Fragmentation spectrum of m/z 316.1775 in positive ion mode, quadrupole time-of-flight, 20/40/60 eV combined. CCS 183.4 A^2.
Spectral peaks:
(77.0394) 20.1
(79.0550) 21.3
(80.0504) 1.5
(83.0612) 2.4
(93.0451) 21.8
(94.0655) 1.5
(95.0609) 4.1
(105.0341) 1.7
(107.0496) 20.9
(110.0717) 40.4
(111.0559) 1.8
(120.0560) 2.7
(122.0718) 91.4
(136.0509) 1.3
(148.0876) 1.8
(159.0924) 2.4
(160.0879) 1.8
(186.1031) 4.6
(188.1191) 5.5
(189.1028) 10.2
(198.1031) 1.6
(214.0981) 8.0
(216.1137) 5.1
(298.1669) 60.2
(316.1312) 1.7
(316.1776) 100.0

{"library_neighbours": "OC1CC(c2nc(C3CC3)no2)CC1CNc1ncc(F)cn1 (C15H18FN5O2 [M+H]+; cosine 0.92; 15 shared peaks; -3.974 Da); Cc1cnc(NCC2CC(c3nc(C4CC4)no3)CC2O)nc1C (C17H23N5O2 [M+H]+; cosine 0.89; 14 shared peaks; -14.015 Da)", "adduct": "[M+H]+", "formula": "C16H21N5O2", "precursor_ion": "C16H22N5O2+", "rdbe": "9", "groups": "alcohol; pyrimidine", "smiles": "OC1CC(c2nc(C3CC3)no2)CC1CNc1ncc(C)cn1"}
